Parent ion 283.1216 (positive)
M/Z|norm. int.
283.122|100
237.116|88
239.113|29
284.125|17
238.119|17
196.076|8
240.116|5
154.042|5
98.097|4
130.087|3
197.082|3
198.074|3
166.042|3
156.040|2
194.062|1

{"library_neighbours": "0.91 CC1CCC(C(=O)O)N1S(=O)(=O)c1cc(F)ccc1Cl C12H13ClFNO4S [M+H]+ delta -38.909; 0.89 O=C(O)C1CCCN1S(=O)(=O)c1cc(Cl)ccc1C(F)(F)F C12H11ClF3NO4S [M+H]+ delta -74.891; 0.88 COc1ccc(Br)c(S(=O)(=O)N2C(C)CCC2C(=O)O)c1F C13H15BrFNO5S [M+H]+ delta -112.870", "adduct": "[M+H]+", "formula": "C14H19ClN2O2", "neutral_losses": "CH2O2 (formic acid (or H2O + CO)) to 237.116", "smiles": "CCC(C(=O)O)N1CCN(c2ccc(Cl)cc2)CC1", "instrument": "Bruker timsTOF Pro 2", "collision_energy": "20 eV", "ccs": "166.4"}
